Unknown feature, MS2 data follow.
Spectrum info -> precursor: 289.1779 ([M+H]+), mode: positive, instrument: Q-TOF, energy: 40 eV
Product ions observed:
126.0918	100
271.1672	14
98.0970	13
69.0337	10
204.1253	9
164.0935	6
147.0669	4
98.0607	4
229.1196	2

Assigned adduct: [M+H]+. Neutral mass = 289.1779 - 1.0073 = 288.1706 Da.
Of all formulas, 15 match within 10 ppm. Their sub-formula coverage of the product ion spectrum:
C14H20N6O +2.7 ppm, 100%
C12H25N4O2P -3.1 ppm, 97%
C13H25ClN4O -3.7 ppm, 97%
Since C14H20N6O explains more fragment intensity than any rival, it was chosen (+2.7 ppm, RDBE 8).
Fragment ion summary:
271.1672 C14H19N6+, loss of water (H2O)
204.1253 C10H14N5+, loss of C4H7NO
164.0935 C7H10N5+, loss of C7H11NO
147.0669 C7H7N4+, loss of C7H14N2O
126.0918 C7H12NO+, loss of C7H9N5
98.0970 C6H12N+, loss of C8H9N5O
69.0337 C4H5O+, loss of C10H16N6
Thus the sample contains 1-[2-({1,6-dimethyl-1H-pyrazolo[3,4-d]pyrimidin-4-yl}amino)propyl]pyrrolidin-2-one (C14H20N6O), drawn as Cc1nc(NC(C)CN2CCCC2=O)c2cnn(C)c2n1.
